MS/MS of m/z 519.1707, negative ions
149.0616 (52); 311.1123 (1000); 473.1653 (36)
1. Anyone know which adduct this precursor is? [M+HCOO]-
2. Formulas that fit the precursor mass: C23H24F2N4O5 (+2.2 ppm), C21H30O12 (-2.6 ppm), C16H33ClFN6O3PS (-4.2 ppm), C18H33ClF2N4O2S2 (+4.9 ppm); 146 CHNOPSFCl formulas within 5 ppm
3. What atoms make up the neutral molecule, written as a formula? C21H30O12
4. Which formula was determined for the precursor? C22H31O14-
5. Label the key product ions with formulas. 473.1653 C21H29O12-, 311.1123 C15H19O7-
6. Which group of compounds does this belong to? Organooxygen compounds / Carbohydrates and carbohydrate conjugates
7. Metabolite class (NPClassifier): Shikimates and Phenylpropanoids > Phenylpropanoids (C6-C3) > Cinnamic acids and derivatives
8. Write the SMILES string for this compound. C=CCc1ccc(OC2OC(CO)C(O)C(O)C2O)c(OC2OC(CO)C(O)C(O)C2O)c1
9. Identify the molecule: 3,4-Dihydroxyallylbenzene 3,4-di-O-glucoside
10. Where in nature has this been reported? Piper retrofractum, Alpinia officinarum
11. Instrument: Orbitrap ID-X
12. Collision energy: NCE 15%
